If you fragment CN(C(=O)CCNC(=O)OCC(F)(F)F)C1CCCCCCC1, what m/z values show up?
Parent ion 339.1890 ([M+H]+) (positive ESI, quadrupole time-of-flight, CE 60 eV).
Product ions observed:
- mass: 70.0296; relInt: 17
- mass: 83.0109; relInt: 98
- mass: 86.0608; relInt: 6
- mass: 92.0313; relInt: 63
- mass: 98.0244; relInt: 25
- mass: 112.0377; relInt: 9
- mass: 127.0011; relInt: 16
- mass: 156.0277; relInt: 100
CCS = 180.8
